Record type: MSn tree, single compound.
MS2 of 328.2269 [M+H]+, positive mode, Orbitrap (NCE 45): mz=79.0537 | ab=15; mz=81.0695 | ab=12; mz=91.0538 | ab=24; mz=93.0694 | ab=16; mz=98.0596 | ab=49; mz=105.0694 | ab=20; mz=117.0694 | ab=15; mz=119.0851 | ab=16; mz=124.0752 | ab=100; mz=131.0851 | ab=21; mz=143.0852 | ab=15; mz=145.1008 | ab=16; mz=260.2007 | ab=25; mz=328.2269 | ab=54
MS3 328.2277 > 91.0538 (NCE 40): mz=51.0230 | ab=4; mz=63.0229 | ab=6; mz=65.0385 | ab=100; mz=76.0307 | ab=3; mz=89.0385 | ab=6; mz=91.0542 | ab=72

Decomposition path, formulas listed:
C21H30NO2+ -(C14H23NO2)-> C7H7+
Question: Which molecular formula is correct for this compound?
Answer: C21H29NO2
Question: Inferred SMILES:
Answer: C#CC1(O)CCC2C3CCC4=CC(=NO)CCC4C3CCC21CC
Question: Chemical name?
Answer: Norelgestromin
